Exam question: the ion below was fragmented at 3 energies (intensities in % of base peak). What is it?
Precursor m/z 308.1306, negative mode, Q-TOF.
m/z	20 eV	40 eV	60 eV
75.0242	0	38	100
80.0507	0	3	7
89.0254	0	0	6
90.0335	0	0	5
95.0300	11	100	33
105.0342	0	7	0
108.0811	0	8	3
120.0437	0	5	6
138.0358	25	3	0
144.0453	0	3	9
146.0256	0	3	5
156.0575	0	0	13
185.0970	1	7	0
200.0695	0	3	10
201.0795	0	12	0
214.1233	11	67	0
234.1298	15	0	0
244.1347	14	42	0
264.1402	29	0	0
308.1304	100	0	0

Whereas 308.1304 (C16H19FNO4-) is the most intense fragment under gentle conditions, 75.0242 (C6H3-) prevails under harsh ones.
Question: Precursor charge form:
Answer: [M-H]-
Question: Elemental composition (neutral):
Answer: C16H20FNO4
Question: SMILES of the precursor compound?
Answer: c1cc(C(=O)O)cc(F)c1C(=O)N1CCC(CO)(CCC)C1
